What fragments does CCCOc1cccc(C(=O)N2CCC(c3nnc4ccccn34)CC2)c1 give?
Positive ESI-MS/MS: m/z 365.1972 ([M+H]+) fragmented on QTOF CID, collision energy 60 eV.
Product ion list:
163.0759 (25.4), 135.0810 (23.1), 121.0288 (78.7), 115.0542 (2.3), 107.0494 (3.7), 105.0701 (3.7), 93.0339 (100.0), 91.0544 (12.9), 79.0541 (7.4), 77.0388 (3.8), 65.0386 (13.7)
Ion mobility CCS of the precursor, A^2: 193.9
